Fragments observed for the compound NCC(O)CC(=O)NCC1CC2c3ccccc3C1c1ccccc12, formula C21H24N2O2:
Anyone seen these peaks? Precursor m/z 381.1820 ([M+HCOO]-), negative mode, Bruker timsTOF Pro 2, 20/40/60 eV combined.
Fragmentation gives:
m/z & intensidade % \\
98.0613 & 6.0 \\
179.0869 & 2.4 \\
276.1407 & 100.0 \\
335.1770 & 50.3 \\
